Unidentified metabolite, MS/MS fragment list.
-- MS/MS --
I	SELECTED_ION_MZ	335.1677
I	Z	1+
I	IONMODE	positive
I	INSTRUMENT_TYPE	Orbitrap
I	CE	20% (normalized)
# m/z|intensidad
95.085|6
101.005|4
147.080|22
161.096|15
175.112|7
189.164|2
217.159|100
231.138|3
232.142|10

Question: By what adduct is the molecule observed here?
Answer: [M+H]+
Question: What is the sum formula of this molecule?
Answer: C19H26O3S
Question: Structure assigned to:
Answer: Ues7BS5jmk
Question: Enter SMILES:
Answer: CSC=CC(=O)OC1CCC2=CC(=O)C(=C(C)C)CC2(C)C1C
